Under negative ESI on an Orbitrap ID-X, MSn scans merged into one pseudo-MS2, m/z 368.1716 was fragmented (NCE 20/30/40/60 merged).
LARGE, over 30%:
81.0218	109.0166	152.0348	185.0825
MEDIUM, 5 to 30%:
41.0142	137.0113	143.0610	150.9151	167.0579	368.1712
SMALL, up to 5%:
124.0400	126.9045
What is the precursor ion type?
[M-H]-
Candidate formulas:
C14H32ClN5S2 (+0.3 ppm), C15H27F3N3O2P (-1.1 ppm), C19H23N5O3 (-3.3 ppm); 27 CHNOPSFCl formulas within 5 ppm
What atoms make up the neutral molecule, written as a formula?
C19H23N5O3
Fragment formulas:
185.0825 C10H9N4-; 143.0610 C9H7N2-
Degree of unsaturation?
11
SMILES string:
COc1cc(NCc2ccc3nc(N)nc(N)c3c2C)cc(OC)c1OC
Compound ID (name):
trimetrexate
